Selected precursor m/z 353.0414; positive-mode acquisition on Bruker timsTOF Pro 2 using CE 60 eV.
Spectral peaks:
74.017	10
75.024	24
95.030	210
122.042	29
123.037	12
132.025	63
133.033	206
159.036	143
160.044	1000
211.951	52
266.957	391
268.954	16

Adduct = [M+H]+
Neutral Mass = 352.0335
Precursor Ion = C14H15BrFN4O+
Fragments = 266.957 C10H5BrFN2O+; 160.044 C9H5FN2+; 159.036 C9H4FN2+; 95.030 C6H4F+
Formula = C14H14BrFN4O
Rdbe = 9
Groups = amide; primary amine; benzene ring; pyrrolidine; pyrazole; aryl fluoride; aryl bromide
Smiles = NC1CCN(C(=O)c2nn(-c3ccc(F)cc3)cc2Br)C1
